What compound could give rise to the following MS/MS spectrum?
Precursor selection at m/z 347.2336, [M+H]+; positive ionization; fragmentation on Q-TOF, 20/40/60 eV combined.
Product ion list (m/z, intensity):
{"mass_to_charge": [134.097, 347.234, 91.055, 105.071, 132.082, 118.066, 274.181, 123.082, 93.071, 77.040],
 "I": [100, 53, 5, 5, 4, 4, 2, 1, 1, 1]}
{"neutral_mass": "346.2256", "fragments": "134.097 C9H12N+, 132.082 C9H10N+, 118.066 C8H8N+, 105.071 C8H9+, 91.055 C7H7+", "formula": "C20H30N2O3", "groups": "amide, tertiary amine, benzene ring", "smiles": "CCOC1CC(NC(=O)C(c2ccccc2)N(C)C)C12CCOCC2"}
